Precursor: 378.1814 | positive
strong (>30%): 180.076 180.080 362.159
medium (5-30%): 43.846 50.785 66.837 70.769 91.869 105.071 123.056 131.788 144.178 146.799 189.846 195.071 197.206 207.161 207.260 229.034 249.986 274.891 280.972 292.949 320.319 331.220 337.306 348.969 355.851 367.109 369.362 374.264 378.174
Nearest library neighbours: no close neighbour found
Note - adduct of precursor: [M+H]+
Neutral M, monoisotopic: 377.1739
Empirical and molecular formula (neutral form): C22H23N3O3
How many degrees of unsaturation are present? 13
Please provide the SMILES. CC(c1ccccc1)N(C)C(=O)c1ccc(=O)n(CCOc2ccccc2)n1
State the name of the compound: N-methyl-6-oxo-1-(2-phenoxyethyl)-N-(1-phenylethyl)-1,6-dihydropyridazine-3-carboxamide
MS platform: Bruker timsTOF Pro 2
CE: 20/40/60 eV combined
CCS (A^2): 277.4
